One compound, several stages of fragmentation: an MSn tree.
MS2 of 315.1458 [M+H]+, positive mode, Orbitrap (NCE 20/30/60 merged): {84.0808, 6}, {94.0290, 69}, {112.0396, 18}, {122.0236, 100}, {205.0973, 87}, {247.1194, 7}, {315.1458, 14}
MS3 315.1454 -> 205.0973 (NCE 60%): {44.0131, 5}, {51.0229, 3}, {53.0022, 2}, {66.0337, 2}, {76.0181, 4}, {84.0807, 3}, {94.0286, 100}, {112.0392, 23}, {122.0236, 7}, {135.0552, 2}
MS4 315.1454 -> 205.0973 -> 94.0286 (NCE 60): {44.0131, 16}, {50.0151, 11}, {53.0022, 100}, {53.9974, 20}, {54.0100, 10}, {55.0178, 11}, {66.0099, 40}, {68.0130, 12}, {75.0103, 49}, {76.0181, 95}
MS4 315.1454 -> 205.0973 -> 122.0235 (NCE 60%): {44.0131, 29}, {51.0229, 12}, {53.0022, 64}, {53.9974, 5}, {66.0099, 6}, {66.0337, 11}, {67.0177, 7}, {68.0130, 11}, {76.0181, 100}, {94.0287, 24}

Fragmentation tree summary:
C16H19N4O3+ -(C5H6N2O)-> C11H13N2O2+ -(C6H9NO)-> C5H4NO+
C16H19N4O3+ -(C5H6N2O)-> C11H13N2O2+ -(C5H9N)-> C6H4NO2+
Q: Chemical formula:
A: C16H18N4O3
Q: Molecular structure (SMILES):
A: O=C(c1cncc(O)c1)N1CCCCC1c1noc(C2CC2)n1
